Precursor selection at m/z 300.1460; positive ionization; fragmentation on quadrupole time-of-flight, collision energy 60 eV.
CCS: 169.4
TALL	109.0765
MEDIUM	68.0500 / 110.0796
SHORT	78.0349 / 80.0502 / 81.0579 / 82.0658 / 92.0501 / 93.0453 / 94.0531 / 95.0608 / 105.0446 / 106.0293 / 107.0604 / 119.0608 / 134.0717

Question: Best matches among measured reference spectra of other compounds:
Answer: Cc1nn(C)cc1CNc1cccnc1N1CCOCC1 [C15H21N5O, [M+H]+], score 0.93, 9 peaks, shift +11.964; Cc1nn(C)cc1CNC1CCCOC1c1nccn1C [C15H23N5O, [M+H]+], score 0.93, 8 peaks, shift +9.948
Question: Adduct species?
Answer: [M+H]+
Question: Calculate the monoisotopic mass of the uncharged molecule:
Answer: 299.1382
Question: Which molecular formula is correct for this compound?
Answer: C15H17N5O2
Question: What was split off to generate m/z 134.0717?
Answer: C8H10N2O2
Question: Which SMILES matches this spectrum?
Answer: c1ccc(-c2nn(C)cc2NC(=O)Cc2cn(C)nc2C)o1
